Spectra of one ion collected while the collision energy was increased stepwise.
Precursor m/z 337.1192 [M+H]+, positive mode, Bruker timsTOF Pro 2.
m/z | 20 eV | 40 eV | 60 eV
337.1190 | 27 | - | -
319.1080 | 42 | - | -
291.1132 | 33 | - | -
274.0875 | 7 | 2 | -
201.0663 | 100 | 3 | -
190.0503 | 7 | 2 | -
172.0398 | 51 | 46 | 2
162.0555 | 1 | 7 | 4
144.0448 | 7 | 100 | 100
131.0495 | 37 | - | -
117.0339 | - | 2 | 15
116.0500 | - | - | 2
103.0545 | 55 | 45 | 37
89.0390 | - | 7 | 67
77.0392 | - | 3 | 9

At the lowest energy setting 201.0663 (C11H9N2O2+) is the base peak; at the highest, 144.0448 (C9H6NO+) is.
1. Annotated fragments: 319.1080 C19H15N2O3+, 291.1132 C18H15N2O2+, 201.0663 C11H9N2O2+, 172.0398 C10H6NO2+, 144.0448 C9H6NO+, 131.0495 C9H7O+, 117.0339 C8H5O+, 103.0545 C8H7+
2. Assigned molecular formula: C19H16N2O4
3. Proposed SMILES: O=C(NCC(C(=O)O)c1ccccc1)c1cc2ccccc2c(=O)[nH]1
